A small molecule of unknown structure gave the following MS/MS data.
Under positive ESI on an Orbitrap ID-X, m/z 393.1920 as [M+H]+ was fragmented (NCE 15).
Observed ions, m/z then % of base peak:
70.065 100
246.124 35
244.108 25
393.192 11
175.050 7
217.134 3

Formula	C22H24N4O3
Smiles	COc1cccc(-c2noc(C3CCCN3C(=O)Nc3cc(C)cc(C)c3)n2)c1
